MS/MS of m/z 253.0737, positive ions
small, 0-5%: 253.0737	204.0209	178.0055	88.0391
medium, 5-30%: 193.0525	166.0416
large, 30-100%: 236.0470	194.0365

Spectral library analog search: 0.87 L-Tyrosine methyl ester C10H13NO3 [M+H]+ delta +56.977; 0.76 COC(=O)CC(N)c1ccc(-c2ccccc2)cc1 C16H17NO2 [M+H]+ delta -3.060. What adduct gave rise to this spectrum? [M+H]+. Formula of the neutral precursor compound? C12H13ClN2O2. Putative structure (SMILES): COC(=O)C(N)Cc1c[nH]c2c(Cl)cccc12. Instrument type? Orbitrap ID-X. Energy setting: NCE 20%.
